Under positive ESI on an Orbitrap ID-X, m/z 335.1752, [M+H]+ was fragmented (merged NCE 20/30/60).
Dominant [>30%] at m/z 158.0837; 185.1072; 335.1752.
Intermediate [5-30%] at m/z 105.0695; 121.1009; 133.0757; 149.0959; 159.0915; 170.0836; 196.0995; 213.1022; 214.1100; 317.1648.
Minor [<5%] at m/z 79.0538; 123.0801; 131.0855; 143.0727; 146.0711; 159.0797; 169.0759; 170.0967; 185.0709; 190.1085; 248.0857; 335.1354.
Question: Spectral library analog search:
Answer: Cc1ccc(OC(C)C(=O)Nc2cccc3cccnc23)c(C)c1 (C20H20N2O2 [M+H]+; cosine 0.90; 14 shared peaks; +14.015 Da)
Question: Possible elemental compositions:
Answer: C21H22N2O2 (-0.6 ppm), C16H23ClN6 (+1.9 ppm), C8H21F3N8O3 (-2.8 ppm), C16H25F3N2S (-3.4 ppm), C10H25ClF2N6O2 (-4.9 ppm); 20 CHNOPSFCl formulas within 5 ppm
Question: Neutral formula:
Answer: C21H22N2O2
Question: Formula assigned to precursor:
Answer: C21H23N2O2+
Question: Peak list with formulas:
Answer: 214.1100 C13H14N2O+, 185.1072 C12H13N2+, 170.0836 C11H10N2+, 159.0915 C10H11N2+, 158.0837 C10H10N2+, 149.0959 C10H13O+, 121.1009 C9H13+, 105.0695 C8H9+
Question: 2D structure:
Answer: Cc1ccc2cccc(NC(=O)C(C)Oc3ccc(C)c(C)c3)c2n1
Question: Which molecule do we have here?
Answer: 2-(3,4-dimethylphenoxy)-N-(2-methyl-8-quinolinyl)propanamide
